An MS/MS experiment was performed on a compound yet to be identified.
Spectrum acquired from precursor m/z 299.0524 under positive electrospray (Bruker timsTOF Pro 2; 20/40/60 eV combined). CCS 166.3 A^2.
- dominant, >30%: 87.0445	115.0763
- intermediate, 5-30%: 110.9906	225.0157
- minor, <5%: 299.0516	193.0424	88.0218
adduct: [M+H]+
formula: C12H14N2O3S2
smiles: C(=O)(CCCSc1nnc(-c2cccs2)o1)OCC
